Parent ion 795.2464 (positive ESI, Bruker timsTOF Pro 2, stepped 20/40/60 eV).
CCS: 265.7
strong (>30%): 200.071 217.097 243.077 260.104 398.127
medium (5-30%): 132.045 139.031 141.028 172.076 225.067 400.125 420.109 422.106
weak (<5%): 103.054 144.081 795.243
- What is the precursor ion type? [2M+H]+
- Neutral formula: C21H20ClN3O3
- Looking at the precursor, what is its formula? C42H41Cl2N6O6+
- Fragment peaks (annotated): 398.127 C21H21ClN3O3+; 217.097 C12H13N2O2+; 172.076 C11H10NO+; 139.031 C8H8Cl+; 132.045 C8H6NO+
- Note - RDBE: 13
- Structure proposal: c1ccc(C(=O)Nc2cccc(CNC(=O)NC(C)c3ccc(Cl)cc3)c2)o1
